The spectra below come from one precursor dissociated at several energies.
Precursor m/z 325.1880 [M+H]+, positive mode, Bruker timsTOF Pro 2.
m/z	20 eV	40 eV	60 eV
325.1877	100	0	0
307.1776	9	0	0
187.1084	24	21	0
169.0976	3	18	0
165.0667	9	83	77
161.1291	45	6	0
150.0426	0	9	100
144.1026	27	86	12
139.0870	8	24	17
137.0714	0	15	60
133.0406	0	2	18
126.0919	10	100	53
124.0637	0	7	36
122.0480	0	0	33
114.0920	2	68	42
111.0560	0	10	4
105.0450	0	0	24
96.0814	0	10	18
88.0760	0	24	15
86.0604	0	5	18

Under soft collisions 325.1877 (C15H25N4O4+) leads; under hard collisions 150.0426 (C7H6N2O2+) leads.
Peak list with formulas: 187.1084 C8H15N2O3+; 169.0976 C8H13N2O2+; 165.0667 C8H9N2O2+; 161.1291 C7H17N2O2+; 150.0426 C7H6N2O2+; 144.1026 C7H14NO2+; 139.0870 C7H11N2O+; 137.0714 C7H9N2O+. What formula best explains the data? C15H24N4O4. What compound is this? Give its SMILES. COc1ccc(NC(=O)NCC2(CO)COCC(C)N2)c(C)n1.
